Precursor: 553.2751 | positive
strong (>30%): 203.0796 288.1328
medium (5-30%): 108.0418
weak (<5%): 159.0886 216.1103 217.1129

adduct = [2M+Na]+
formula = C13H19N3O3
fragments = 288.1328 C13H19N3NaO3+, 108.0418 C4H7NNaO+
smiles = CN(CCC(=O)O)C(=O)c1ccn(C2CCCC2)n1
instrument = Bruker timsTOF Pro 2
collision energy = 60 eV
ccs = 218.7
